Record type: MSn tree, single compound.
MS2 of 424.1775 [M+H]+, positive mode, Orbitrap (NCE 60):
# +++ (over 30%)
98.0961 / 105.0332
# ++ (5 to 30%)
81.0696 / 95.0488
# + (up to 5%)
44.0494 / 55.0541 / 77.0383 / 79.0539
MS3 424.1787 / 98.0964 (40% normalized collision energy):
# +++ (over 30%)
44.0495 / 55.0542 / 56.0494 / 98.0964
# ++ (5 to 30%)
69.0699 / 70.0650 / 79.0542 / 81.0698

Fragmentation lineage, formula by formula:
C22H23FN5O3+, minus C16H11FN4O3 gives C6H12N+
FORMULA: C22H22FN5O3
SMILES: NC(=O)c1cc(NC(=O)N2CCCCCC2c2noc(-c3ccccc3)n2)ccc1F
